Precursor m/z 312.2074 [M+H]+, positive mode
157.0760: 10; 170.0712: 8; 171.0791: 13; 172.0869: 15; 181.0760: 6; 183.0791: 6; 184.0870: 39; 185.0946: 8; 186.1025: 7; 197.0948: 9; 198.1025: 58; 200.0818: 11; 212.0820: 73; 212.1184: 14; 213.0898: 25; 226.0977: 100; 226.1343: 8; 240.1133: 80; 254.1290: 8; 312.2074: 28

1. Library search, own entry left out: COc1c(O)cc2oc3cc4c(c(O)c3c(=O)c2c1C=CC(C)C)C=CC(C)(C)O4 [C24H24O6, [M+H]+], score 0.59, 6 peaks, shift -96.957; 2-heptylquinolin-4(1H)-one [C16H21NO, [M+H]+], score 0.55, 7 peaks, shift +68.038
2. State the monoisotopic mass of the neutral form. 311.1998
3. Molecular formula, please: C19H25N3O
4. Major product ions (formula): 240.1133 C14H14N3O+, 226.0977 C13H12N3O+, 212.0820 C12H10N3O+
5. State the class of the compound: Pyridines and derivatives / 3-pyridinecarbonitriles
6. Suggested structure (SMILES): Nc1nc(CCCCC)c(CCCC)c(-c2ccco2)c1C#N
7. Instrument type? Orbitrap ID-X
8. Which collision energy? NCE 60
